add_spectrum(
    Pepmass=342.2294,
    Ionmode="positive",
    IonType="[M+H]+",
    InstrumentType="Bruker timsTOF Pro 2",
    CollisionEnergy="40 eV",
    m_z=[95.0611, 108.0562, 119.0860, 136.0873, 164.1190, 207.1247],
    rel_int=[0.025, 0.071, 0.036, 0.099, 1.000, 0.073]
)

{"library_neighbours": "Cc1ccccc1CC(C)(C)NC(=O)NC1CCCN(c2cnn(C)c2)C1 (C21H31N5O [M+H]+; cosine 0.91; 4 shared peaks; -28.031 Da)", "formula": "C19H27N5O", "smiles": "n1cc(N2CCCC(NC(=O)NCCc3cccc(C)c3)C2)cn1C"}
